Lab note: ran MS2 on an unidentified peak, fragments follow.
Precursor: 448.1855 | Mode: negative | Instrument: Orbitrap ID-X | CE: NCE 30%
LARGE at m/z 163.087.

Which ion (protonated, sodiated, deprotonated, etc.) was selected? [M-H]-
Give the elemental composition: C23H26F3N3O3
Functional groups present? urea, benzene ring, pyridine, trifluoromethyl
Compound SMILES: O=C(NCc1cc2c([nH]c1=O)CCC2)NC(c1cccc(C(F)(F)F)c1)C1CCOCC1
